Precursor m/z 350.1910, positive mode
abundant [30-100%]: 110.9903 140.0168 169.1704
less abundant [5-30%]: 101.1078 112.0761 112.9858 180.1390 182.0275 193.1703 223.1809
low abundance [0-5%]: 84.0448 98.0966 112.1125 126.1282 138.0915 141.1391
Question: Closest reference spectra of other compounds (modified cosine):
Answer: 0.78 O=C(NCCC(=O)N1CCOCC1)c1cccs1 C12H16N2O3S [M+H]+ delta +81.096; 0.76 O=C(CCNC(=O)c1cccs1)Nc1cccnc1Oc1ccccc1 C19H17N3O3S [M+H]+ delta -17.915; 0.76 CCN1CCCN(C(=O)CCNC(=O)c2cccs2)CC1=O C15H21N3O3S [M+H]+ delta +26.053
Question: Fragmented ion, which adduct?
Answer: [M+H]+
Question: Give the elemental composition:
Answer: C18H27N3O2S
Question: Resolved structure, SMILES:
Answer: O=C(NCCC(=O)N1CCCN(CC2CCC2)CC1)c1cccs1
Question: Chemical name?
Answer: N-{3-[4-(cyclobutylmethyl)-1,4-diazepan-1-yl]-3-oxopropyl}thiophene-2-carboxamide
Question: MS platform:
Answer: Bruker timsTOF Pro 2
Question: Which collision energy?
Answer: 40 eV
Question: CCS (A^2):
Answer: 177.6
